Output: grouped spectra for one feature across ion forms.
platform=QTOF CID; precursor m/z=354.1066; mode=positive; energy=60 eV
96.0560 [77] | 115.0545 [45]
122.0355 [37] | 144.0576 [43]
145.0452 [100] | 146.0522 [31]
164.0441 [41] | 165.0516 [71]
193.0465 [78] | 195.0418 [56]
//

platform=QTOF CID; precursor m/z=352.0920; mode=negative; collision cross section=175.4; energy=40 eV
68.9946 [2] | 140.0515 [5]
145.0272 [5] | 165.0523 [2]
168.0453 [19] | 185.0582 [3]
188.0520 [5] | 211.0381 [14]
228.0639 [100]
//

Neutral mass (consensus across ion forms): 353.0993 from 354.1066 as [M+H]+, 353.0993 from 352.0920 as [M-H]-
formula: C16H14F3N3O3
fragments: from the [M-H]- precursor, 228.0639 C11H9F3NO-; 211.0381 C11H6F3O-; 188.0520 C11H7FNO-; 145.0272 C7H4F3-
name: 2-(3-{2-[2-(trifluoromethyl)phenyl]cyclopropaneamido}-1H-pyrazol-1-yl)acetic acid
smiles: O=C(O)Cn1ccc(NC(=O)C2CC2c2ccccc2C(F)(F)F)n1
